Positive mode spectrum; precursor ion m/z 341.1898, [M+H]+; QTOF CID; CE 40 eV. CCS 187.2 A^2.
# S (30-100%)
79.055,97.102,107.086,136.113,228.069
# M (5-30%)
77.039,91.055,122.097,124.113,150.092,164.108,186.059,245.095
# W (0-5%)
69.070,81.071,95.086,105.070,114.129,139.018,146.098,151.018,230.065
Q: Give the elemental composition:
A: C17H28N2O3S
Q: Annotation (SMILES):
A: CC1CCC(NS(=O)(=O)CC(=O)NC2C3C4CCC(C4)C23)CC1
